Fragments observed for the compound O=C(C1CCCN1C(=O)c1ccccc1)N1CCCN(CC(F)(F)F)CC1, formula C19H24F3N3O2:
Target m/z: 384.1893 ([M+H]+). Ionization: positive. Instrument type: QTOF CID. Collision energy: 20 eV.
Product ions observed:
105.034 8 (C7H5O+)
174.092 67 (C11H12NO+)
202.087 100 (C12H12NO2+)
384.190 15 (C19H25F3N3O2+)
Collision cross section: 181.4
